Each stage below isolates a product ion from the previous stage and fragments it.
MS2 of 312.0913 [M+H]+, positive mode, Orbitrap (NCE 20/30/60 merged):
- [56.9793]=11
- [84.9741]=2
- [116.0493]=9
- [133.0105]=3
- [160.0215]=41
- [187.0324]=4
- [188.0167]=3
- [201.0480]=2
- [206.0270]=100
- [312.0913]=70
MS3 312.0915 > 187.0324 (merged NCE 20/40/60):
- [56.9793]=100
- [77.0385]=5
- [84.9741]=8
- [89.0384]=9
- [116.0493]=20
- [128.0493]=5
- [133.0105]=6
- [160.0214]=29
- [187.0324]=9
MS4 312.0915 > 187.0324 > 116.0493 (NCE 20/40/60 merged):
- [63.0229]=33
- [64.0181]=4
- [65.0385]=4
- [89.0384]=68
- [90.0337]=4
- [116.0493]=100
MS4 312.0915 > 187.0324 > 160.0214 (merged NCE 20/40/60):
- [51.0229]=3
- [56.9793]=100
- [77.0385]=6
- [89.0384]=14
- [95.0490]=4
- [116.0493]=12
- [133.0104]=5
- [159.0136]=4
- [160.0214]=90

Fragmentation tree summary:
C15H14N5OS+ -(C5H7N3O)-> C10H7N2S+ -(CHN)-> C9H6NS+
{"formula": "C15H13N5OS", "smiles": "O=C(c1csc(-c2ccccc2)n1)N1CC(n2nccn2)C1"}
